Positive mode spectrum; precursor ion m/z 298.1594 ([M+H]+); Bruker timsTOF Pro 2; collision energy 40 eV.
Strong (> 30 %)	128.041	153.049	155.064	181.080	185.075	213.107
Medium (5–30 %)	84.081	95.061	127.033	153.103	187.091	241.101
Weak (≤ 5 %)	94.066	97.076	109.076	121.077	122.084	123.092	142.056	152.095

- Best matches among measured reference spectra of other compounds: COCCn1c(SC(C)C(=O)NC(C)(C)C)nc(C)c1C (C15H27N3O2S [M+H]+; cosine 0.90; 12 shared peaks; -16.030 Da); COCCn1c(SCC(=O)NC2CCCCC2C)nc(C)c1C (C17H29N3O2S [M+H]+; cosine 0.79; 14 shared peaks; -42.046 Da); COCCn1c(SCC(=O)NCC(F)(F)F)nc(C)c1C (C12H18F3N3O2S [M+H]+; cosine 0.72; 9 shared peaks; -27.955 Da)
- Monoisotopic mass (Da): 297.1511
- Candidate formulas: C14H23N3O2S (+3.5 ppm), C16H24ClNO2 (+8.6 ppm), C9H21F2N7S (-8.7 ppm); 21 CHNOPSFCl formulas within 10 ppm
- Formula: C14H23N3O2S
- Translate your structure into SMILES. C1CC1NC(=O)C(C)Sc1nc(C)c(C)n1CCOC
